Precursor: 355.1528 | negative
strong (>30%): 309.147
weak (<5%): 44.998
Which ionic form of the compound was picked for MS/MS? [M+HCOO]-
Give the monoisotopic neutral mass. 310.1542
Proposed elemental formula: C16H18N6O
Annotated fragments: 309.147 C16H17N6O-
Annotation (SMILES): Cc1ccc(=O)n(CC2CN(c3ncnc4cc(C)[nH]c34)C2)n1
Which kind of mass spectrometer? Orbitrap ID-X
CE: 20% (normalized)
